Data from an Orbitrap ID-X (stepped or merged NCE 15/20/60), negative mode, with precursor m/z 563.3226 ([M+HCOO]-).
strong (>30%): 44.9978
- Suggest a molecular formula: C30H46O7
- What's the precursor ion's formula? C31H47O9-
- Annotate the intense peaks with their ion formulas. 44.9978 CHO2-
- How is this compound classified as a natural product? Terpenoids / Steroids / Cardenolides
- Elucidated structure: COC1CC(OC2CCC3(C)C(CCC4C3CCC3(C)C(C5=CC(=O)OC5)CCC43O)C2)OC(C)C1O
- Putative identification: Somalin
- Genus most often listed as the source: Nerium
